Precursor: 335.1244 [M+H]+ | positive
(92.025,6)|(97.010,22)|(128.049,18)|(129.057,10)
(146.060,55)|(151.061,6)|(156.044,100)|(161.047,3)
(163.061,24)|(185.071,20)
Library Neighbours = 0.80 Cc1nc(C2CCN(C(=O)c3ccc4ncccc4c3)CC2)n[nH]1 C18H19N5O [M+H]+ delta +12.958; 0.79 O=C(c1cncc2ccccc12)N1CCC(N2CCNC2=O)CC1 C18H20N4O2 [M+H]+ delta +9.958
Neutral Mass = 334.1178
Candidate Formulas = C12H15ClN10 (+0.5 ppm), C17H14N6O2 (-2.1 ppm), C12H25F2O4PS (-2.4 ppm), C9H16ClFN10O (-3.0 ppm); 39 CHNOPSFCl formulas within 5 ppm
Formula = C17H14N6O2
Fragments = 185.071 C11H9N2O+, 163.061 C7H7N4O+, 156.044 C10H6NO+
Groups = amide, methoxy, benzene ring, pyridine
Smiles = COc1ccc2nnc(CNC(=O)c3ccc4ncccc4c3)n2n1
Instrument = Orbitrap ID-X
Collision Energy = NCE 60%
